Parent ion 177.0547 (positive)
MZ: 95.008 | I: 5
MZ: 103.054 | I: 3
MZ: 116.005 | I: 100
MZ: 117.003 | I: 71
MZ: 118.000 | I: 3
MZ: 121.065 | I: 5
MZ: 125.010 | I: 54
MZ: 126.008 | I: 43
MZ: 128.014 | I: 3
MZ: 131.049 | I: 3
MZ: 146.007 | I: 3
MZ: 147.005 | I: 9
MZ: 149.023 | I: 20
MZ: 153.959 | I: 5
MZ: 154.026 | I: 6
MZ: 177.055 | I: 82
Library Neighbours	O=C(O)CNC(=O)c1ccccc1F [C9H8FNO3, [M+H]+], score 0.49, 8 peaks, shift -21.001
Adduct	[M+H-H2O]+
Formula	C10H10O4
Fragments	149.023 C8H5O3+; 121.065 C8H9O+
Groups	carboxylic acid, benzene ring
Smiles	O=C(O)c1cccc2c1OCCCO2
Instrument	Orbitrap ID-X
Collision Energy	NCE 20
